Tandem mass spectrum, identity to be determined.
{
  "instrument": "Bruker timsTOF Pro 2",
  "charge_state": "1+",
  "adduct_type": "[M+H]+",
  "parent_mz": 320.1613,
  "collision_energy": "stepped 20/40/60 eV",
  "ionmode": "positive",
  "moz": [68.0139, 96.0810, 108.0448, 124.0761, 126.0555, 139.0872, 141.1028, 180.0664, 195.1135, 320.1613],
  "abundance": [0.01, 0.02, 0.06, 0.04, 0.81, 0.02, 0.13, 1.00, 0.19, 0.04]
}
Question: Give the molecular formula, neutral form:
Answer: C16H21N3O4
Question: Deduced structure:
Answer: Cc1cc(O)cc(=O)n1CCC(=O)N1CCCC2C(=O)NCC21
